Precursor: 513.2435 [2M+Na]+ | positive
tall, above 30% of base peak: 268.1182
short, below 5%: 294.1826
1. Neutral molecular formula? C12H15N5O
2. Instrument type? Bruker timsTOF Pro 2
3. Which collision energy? 20/40/60 eV combined
4. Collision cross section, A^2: 212.1
